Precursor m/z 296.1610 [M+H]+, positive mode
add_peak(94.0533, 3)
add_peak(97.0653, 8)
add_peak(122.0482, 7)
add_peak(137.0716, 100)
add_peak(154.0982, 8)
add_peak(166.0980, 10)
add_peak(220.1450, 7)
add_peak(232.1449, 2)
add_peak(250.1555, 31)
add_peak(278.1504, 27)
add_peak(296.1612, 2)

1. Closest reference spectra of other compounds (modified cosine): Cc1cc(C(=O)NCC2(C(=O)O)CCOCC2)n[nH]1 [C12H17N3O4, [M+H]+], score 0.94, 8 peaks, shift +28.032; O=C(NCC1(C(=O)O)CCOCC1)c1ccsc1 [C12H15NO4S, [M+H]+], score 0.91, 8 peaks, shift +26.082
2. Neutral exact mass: 295.1532
3. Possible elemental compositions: C14H27ClFNS (+0.2 ppm), C14H21N3O4 (+1.8 ppm), C11H22FN3O5 (-2.1 ppm), C17H20F3N (-3.6 ppm), C14H21F4NO (-7.5 ppm); 19 CHNOPSFCl formulas within 10 ppm
4. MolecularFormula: C14H21N3O4
5. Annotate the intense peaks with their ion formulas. 278.1504 C14H20N3O3+, 250.1555 C13H20N3O2+, 220.1450 C12H18N3O+, 166.0980 C8H12N3O+, 154.0982 C7H12N3O+, 137.0716 C7H9N2O+, 122.0482 C6H6N2O+, 97.0653 C6H9O+
6. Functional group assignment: carboxylic acid; amide; pyrazole
7. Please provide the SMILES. CC(C)c1cc(C(=O)NCC2(C(=O)O)CCOCC2)n[nH]1
8. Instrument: Bruker timsTOF Pro 2
9. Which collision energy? stepped 20/40/60 eV
10. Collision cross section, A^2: 170.0
